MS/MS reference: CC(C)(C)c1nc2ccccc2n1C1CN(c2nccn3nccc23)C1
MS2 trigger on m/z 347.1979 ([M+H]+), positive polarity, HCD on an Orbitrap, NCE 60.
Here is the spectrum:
173.0818 [661](C9H9N4+) 146.0708 [880](C8H8N3+) 145.0505 [163](C7H5N4+) 136.0501 [999] 119.0598 [405](C7H7N2+) 118.0395 [177](C6H4N3+) 109.0391 [80] 80.0490 [174]
